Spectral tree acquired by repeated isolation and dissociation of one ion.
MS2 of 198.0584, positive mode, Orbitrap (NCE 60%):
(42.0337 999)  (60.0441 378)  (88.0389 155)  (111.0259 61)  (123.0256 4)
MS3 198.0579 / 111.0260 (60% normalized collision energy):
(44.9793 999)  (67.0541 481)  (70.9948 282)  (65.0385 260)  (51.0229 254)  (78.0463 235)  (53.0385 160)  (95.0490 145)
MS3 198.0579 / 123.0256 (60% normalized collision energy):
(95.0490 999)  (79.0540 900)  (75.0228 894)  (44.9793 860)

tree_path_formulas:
C9H12NO2S+, minus C3H5NO2 gives C6H7S+
C9H12NO2S+, minus C2H5NO2 gives C7H7S+
{"adduct": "[M+H]+", "formula": "C9H11NO2S", "smiles": "O=C(O)CN1CCc2sccc2C1"}
